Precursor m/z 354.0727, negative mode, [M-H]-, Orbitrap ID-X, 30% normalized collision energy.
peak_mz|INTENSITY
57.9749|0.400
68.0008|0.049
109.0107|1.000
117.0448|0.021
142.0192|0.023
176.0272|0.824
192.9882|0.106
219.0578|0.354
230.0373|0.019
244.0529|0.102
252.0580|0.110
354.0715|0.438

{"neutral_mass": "355.0813", "formula": "C18H17N3OS2", "fragments": "109.0107 C6H5S-", "smiles": "CCC(Sc1ccccc1)C(=O)Nc1nnc(-c2ccccc2)s1"}
